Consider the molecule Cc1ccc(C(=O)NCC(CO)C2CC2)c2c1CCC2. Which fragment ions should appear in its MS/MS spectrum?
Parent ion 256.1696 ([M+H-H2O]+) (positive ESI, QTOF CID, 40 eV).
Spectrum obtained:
Dominant, 30-100%: [91.0544,131.0857,159.0808]
Intermediate, 5-30%: [115.0541,116.0624,129.0705]
Minor, 0-5%: [79.0544,81.0684]
